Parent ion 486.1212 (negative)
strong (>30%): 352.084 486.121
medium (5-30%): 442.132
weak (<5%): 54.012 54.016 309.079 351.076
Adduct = [M-H]-
Formula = C27H22ClN3O4
Fragments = 442.132 C26H21ClN3O2-, 352.084 C19H15ClN3O2-
Smiles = Cn1nc(C(=O)N(Cc2ccccc2)Cc2ccc(C(=O)O)cc2)c2c1-c1cc(Cl)ccc1OC2
Name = Nidufexor
Instrument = Orbitrap ID-X
Collision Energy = NCE 20%
